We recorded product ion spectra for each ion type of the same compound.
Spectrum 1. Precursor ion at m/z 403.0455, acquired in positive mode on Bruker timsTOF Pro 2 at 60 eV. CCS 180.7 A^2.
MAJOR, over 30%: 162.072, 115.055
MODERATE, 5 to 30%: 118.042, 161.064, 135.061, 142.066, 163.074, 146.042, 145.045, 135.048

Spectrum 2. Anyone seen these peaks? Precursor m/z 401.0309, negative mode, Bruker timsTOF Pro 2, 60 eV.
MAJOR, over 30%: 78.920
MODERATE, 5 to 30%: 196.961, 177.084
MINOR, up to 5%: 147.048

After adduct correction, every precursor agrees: 402.0382 from 403.0455 as [M+H]+, 402.0382 from 401.0309 as [M-H]-.
Give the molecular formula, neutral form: C19H16BrFN2O2
Label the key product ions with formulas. from the [M+H]+ precursor, 162.072 C10H9FN+, 161.064 C10H8FN+, 142.066 C10H8N+, 118.042 C8H6O+, 115.055 C9H7+
Putative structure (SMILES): O=C(NCCc1c[nH]c2ccc(F)cc12)C1COc2ccc(Br)cc21
